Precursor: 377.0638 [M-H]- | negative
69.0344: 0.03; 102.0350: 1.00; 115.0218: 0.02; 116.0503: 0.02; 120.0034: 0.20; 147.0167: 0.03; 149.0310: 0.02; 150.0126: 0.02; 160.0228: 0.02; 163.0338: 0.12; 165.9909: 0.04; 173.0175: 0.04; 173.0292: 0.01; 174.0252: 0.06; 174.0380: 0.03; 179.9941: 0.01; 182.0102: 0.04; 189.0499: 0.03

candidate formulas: C15H12F2N6O2S (+0.1 ppm), C17H18N2O4S2 (+0.7 ppm), C16H20ClFO5S (+1.8 ppm), C14H14N6O5S (-9.4 ppm); 172 CHNOPSFCl formulas within 10 ppm
formula: C17H18N2O4S2
smiles: O=C(O)c1csc(-c2cccc(CNC(=O)C3(O)CCSCC3)c2)n1
instrument: Bruker timsTOF Pro 2
collision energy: 60 eV
ccs: 184.6
